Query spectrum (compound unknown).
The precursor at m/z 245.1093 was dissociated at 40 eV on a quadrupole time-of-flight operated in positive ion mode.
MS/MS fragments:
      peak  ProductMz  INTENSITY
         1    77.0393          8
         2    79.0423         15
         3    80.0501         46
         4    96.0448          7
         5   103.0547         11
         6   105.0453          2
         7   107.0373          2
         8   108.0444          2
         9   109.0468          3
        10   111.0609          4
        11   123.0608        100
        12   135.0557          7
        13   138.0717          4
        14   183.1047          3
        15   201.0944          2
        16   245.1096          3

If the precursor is [M+H]+, then M = 245.1093 - 1.0073 = 244.1020 Da.
Mass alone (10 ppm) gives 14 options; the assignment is C14H13FN2O, error +3.4 ppm, RDBE 9.
Fragment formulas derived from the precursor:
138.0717 C8H9FN+, loss of C6H5NO
135.0557 C7H7N2O+, loss of C7H7F
123.0608 C8H8F+, loss of C6H6N2O
111.0609 C7H8F+, loss of C7H6N2O
103.0547 C8H7+, loss of C6H7FN2O
Candidate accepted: c1cc(C(=O)NCc2ccc(F)c(C)c2)ccn1, C14H13FN2O.
